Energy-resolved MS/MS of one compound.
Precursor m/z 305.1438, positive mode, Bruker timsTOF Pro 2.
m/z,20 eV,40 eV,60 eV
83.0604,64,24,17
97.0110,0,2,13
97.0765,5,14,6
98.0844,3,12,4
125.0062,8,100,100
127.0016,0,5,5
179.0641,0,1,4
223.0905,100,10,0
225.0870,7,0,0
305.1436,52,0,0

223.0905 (C11H15N2OS+) is most intense at low collision energy but is overtaken by 125.0062 (C6H5OS+) at high collision energy.
{"adduct": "[M+H]+", "formula": "C15H20N4OS", "smiles": "c1cn(C)c(C2CN(C(=O)c3sccc3C)CCN2C)n1"}
